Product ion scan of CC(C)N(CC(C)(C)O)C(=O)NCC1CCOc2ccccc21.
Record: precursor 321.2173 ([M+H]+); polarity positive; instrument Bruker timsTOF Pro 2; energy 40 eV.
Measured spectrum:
70.0660(34)(C4H8N+) 72.0813(706)(C4H10N+) 91.0551(182)(C7H7+) 98.0610(179)(C5H8NO+) 107.0500(46)(C7H7O+) 114.1288(999)(C7H16N+) 119.0861(71)(C9H11+) 132.0572(26)(C9H8O+) 132.1391(108)(C7H18NO+) 147.0818(302)(C10H11O+) 190.0869(42)(C11H12NO2+)
